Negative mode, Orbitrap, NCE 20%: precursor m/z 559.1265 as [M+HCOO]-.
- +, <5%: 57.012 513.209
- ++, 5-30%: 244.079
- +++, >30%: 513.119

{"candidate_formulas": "C25H21F3N4O3S (-0.7 ppm), C24H28F2O6S2 (-2.4 ppm), C21H23ClF3N6O2P (+4.3 ppm), C16H25Cl2FN8O6 (+4.8 ppm); 271 CHNOPSFCl formulas within 5 ppm", "formula": "C25H21F3N4O3S", "precursor_ion": "C26H22F3N4O5S-", "neutral_losses": "CH2O2 (formic acid from the adduct) to 513.119", "rdbe": "16", "smiles": "O=C(NCC1(c2nc(-c3ccccc3)cs2)CCOCC1)c1cccc(-c2noc(C(F)(F)F)n2)c1"}
